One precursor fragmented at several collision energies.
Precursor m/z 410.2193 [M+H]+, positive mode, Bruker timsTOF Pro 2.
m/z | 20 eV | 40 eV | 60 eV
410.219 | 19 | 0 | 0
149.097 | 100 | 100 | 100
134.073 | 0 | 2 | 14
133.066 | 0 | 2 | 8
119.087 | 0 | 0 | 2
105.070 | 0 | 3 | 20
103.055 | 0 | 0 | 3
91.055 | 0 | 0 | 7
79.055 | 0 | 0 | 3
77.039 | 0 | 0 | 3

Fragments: 149.097 C10H13O+, 134.073 C7H8N3+, 105.070 C8H9+
Formula: C22H27N5O3
Smiles: COc1c(C)cc(CN2CCC(OC)(c3nc(-c4cnccn4)no3)CC2)cc1C
